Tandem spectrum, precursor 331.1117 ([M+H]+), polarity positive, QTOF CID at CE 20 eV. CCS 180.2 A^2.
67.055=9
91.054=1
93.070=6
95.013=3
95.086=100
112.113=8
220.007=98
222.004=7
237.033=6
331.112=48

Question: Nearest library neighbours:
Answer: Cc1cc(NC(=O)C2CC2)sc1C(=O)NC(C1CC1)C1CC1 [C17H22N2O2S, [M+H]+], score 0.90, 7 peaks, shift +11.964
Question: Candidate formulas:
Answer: C11H24Cl2N4OS (-1.1 ppm), C17H18N2O3S (+1.8 ppm), C16H20ClFO4 (+3.1 ppm), C14H17ClF2N4O (-4.5 ppm), C14H20Cl2N4O (+9.1 ppm); 74 CHNOPSFCl formulas within 10 ppm
Question: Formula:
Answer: C17H18N2O3S
Question: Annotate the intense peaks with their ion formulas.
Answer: 220.007 C10H6NO3S+, 95.086 C7H11+, 67.055 C5H7+
Question: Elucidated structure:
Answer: O=C(Nc1ccc(C(=O)NC(C2CC2)C2CC2)s1)c1ccco1
